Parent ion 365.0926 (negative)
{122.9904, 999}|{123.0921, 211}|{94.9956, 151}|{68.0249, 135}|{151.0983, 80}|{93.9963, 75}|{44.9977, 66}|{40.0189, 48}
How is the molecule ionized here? [M+HCOO]-. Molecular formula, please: C14H16N4O3S. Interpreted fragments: 151.0983 C7H11N4-; 122.9904 C6H3OS-; 94.9956 C5H3S-; 68.0249 C2H2N3-; 44.9977 CHO2-; 40.0189 C2H2N-. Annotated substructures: carboxylic acid, amide, piperidine, thiophene. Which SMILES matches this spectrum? O=C(O)c1cn(C2CCCN(C(=O)Cc3ccsc3)C2)nn1. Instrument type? Orbitrap ID-X. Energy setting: 60% (normalized).
